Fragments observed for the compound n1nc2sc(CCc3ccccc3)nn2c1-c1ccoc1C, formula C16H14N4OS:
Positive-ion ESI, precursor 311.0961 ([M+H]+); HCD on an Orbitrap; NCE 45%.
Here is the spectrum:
91.0541 [39][C7H7+]  103.0541 [12][C8H7+]  105.0698 [100][C8H9+]  108.0443 [68]  115.0541 [31]
130.0651 [25]  146.0600 [13]  311.0960 [22][C16H15N4OS+]
